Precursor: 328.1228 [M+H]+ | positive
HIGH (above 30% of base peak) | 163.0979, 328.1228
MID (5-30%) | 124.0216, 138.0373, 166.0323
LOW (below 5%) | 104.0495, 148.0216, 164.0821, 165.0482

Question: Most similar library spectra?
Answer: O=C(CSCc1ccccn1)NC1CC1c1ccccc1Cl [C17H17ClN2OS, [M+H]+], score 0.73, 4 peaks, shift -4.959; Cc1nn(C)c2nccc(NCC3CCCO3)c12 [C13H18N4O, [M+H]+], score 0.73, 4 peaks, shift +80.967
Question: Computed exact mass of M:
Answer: 327.1154
Question: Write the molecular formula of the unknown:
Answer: C16H17N5OS
Question: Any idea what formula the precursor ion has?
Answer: C16H18N5OS+
Question: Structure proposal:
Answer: CC(C)c1nnc2ccc(SCC(=O)Nc3ccccc3)nn12
Question: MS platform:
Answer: Orbitrap ID-X
Question: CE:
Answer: 20% (normalized)
